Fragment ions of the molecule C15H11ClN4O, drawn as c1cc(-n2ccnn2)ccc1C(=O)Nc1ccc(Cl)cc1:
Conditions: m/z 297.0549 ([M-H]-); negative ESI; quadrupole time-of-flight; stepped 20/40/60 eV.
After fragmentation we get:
high: 116.051	269.049	297.055 [C15H10ClN4O-]
mid: 151.991 [C7H3ClNO-]
low: 126.012 [C6H5ClN-]	229.030
